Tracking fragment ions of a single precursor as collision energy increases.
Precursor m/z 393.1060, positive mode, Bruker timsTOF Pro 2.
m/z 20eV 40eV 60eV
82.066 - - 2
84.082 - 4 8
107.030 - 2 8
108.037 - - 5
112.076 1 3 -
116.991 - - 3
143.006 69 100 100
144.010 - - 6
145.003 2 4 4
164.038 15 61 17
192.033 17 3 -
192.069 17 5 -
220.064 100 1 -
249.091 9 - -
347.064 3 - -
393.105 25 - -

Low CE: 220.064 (C8H14NO4S+) most intense. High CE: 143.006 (C7H5ClF+) most intense.
{"adduct": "[M+H]+", "fragments": "220.064 C8H14NO4S+; 192.069 C7H14NO3S+; 192.033 C6H10NO4S+; 164.038 C5H10NO3S+; 143.006 C7H5ClF+", "formula": "C16H22ClFN2O4S", "smiles": "CCOC(=O)C1CCCN(S(=O)(=O)N(C)Cc2c(F)cccc2Cl)C1"}
